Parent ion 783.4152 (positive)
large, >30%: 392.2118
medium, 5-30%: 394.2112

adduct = [2M+H]+
formula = C19H29N5O2S
instrument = Bruker timsTOF Pro 2
collision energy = 20 eV
ccs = 285.0
